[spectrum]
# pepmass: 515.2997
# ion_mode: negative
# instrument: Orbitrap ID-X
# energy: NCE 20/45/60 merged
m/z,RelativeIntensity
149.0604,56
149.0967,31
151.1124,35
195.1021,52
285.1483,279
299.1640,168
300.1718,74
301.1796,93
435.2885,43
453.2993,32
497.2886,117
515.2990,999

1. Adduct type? [M-H]-
2. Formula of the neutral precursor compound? C30H44O7
3. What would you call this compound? Ganoderic acid A
4. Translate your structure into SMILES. CC(CC(=O)CC(C)C1CC(O)C2(C)C3=C(C(=O)CC12C)C1(C)CCC(=O)C(C)(C)C1CC3O)C(=O)O
5. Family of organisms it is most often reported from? Ganodermataceae
